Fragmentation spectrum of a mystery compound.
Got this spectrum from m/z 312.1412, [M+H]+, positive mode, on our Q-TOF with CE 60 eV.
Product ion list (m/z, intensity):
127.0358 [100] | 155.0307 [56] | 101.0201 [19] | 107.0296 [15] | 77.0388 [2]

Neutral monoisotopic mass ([M+H]+): 312.1412 - 1.0073 = 311.1339 Da
Considering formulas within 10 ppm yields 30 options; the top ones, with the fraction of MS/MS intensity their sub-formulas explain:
C11H25N3O3S2 +0.6 ppm, 91%
C11H17N7O4 -0.9 ppm, 92%
C16H19F2NO3 +2.0 ppm, 100%
C10H21N3O8 +3.4 ppm, 91%
C13H26ClNO3S +5.6 ppm, 81%
Evidence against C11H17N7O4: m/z 107.0296 is matched only by C7H4F+ from C16H19F2NO3.
With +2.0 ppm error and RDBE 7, C16H19F2NO3 fits the fragments better than the alternatives.
Fragments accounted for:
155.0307 C8H5F2O+, loss of C8H15NO2
127.0358 C7H5F2+, loss of C9H15NO3
107.0296 C7H4F+, loss of C9H16FNO3
The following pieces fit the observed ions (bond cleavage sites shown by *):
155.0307 *C(=O)c1cc(F)c(C)cc1F
127.0358 *c1cc(F)c(C)cc1F
These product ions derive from Cc1cc(F)c(C(=O)N2CCCCC2CCC(=O)O)cc1F, molecular formula C16H19F2NO3.
